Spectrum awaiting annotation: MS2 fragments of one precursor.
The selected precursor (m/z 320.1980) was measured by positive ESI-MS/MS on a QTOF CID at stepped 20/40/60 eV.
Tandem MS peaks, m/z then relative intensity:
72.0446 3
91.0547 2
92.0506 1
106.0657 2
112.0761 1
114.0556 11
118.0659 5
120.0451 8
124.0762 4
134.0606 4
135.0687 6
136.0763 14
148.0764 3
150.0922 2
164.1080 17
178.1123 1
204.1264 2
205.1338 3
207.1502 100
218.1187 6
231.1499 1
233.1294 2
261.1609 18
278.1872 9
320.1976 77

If [M+H]+ is correct, the neutral compound is 320.1980 - 1.0073 = 319.1907 Da.
18 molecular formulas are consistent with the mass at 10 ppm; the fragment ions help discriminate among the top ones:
C17H25N3O3 +3.5 ppm, 98%
C11H26N7O2P +6.8 ppm, 90%
C12H23F2N7O -7.8 ppm, 70%
C10H22FN9O2 +8.4 ppm, 91%
C14H27ClFN5 -10.0 ppm, 59%
The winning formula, C17H25N3O3, shows a +3.5 ppm deviation and RDBE 7.
Observed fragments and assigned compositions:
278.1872 C15H24N3O2+, loss of ketene (C2H2O)
261.1609 C15H21N2O2+, loss of C2H5NO
218.1187 C13H16NO2+, loss of C4H10N2O
207.1502 C12H19N2O+, loss of C5H7NO2
164.1080 C10H14NO+, loss of C7H12N2O2
136.0763 C8H10NO+, loss of C9H16N2O2
135.0687 C8H9NO+, loss of C9H17N2O2
120.0451 C7H6NO+, loss of C10H20N2O2
114.0556 C5H8NO2+, loss of C12H18N2O
Fragment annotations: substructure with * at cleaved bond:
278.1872 *NCCC(=O)N1CCN(c2ccccc2OCC)CC1
261.1609 *CCC(=O)N1CCN(c2ccccc2OCC)CC1
207.1502 *N1CCN(c2ccccc2OCC)CC1
136.0763 *N(*)c1ccccc1OCC
The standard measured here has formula C17H25N3O3 and structure CCOc1ccccc1N1CCN(C(=O)CCNC(C)=O)CC1.
